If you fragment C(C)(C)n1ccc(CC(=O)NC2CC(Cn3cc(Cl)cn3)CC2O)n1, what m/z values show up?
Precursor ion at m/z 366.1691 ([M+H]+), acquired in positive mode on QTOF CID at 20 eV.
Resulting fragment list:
over 30% at m/z 151.0871 [C8H11N2O+], 181.0531 [C9H10ClN2+], 348.1593 [C17H23ClN5O+], 366.1700 [C17H25ClN5O2+].
5 to 30% at m/z 79.0550 [C6H7+], 96.0817 [C6H10N+], 123.0922 [C7H11N2+], 168.1137 [C8H14N3O+], 198.0797 [C9H13ClN3+], 199.0640 [C9H12ClN2O+], 216.0904 [C9H15ClN3O+], 264.1710 [C14H22N3O2+].
up to 5% at m/z 103.0064 [C3H4ClN2+], 114.0920 [C6H12NO+], 150.1031 [C8H12N3+].
